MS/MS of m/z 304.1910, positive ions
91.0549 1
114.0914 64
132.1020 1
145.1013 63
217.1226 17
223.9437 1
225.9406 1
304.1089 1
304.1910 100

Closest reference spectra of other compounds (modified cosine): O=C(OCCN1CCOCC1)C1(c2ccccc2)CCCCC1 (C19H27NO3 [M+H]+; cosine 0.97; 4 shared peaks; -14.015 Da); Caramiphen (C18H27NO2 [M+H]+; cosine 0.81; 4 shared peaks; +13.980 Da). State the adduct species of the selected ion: [M+H]+. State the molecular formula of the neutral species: C18H25NO3. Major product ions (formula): 217.1226 C14H17O2+; 145.1013 C11H13+; 114.0914 C6H12NO+. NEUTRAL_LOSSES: C4H9NO (morpholine) to 217.1226. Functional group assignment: ester, tertiary amine, benzene ring, morpholine. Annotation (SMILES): O=C(OCCN1CCOCC1)C1(c2ccccc2)CCCC1. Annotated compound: 2-(4-morpholinyl)ethyl 1-phenylcyclopentanecarboxylate. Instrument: Orbitrap ID-X. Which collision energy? NCE 20.
